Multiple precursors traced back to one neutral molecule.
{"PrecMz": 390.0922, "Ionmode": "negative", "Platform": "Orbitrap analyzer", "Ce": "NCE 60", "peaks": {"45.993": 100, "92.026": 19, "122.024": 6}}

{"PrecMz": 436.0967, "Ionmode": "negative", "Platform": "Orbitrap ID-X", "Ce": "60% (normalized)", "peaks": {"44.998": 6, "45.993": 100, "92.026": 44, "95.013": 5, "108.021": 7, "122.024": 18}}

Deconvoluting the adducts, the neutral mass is 391.0995 from 390.0922 as [M-H]-; 391.0985 from 436.0967 as [M+HCOO]-.
- Anyone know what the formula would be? C21H17N3O3S
- Assign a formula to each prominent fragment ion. from the [M-H]- precursor, 122.024 C6H4NO2-, 45.993 NO2-
- 2D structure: c1ccc2c(C(c3cccs3)N(C)C(=O)c3ccccc3[N+](=O)[O-])c[nH]c2c1
